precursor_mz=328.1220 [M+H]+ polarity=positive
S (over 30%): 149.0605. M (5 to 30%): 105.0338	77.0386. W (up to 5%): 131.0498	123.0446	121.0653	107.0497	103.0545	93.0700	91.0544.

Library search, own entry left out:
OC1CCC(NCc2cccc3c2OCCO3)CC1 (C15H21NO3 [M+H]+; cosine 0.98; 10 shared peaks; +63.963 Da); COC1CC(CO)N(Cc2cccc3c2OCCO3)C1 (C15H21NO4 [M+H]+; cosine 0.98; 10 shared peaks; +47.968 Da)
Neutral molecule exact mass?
327.1140
Suggest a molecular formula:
C15H21NO5S
What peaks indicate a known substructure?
91.0544 = benzyl/tropylium; 77.0386 = phenyl
Unsaturation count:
6
Substructures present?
amide; sulfone; benzene ring
Tentative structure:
CCN(CC)C(=O)CS(=O)(=O)Cc1cccc2c1OCCO2
Instrument:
Bruker timsTOF Pro 2
Energy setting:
20/40/60 eV combined
CCS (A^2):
167.5
